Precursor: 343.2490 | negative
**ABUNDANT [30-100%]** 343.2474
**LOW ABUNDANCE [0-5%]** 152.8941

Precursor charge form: [M-H]-
Determine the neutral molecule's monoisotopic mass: 344.2563
Formulas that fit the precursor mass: C19H36O5 (0.0 ppm), C13H29FN10 (+0.6 ppm), C20H37FOS (+4.0 ppm); 7 CHNOPSFCl formulas within 5 ppm
Top-ranked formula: C19H36O5
MS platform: Orbitrap ID-X
Which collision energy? stepped or merged NCE 20/60
